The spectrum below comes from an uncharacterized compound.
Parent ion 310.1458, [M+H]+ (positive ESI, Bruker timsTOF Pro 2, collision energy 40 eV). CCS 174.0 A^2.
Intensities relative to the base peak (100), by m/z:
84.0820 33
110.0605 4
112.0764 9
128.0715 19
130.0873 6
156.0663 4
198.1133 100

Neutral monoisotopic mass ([M+H]+): 310.1458 - 1.0073 = 309.1385 Da
29 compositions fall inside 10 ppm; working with C16H20FNO4 (+2.9 ppm; RDBE 7).
Sub-formulas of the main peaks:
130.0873 C6H12NO2+, loss of C10H9FO2
128.0715 C6H10NO2+, loss of C10H11FO2
112.0764 C6H10NO+, loss of C10H11FO3
110.0605 C6H8NO+, loss of C10H13FO3
84.0820 C5H10N+, loss of C11H11FO4
Structural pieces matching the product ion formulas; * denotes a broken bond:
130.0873 *N1CCC(C)(C(=O)O)C1
128.0715 *N1CCC(C)(C(=O)O)C1
84.0820 *N1CCC(*)(C)C1
Final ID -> CC1(C(=O)O)CCN(C(=O)CCCOc2cccc(F)c2)C1 | C16H20FNO4
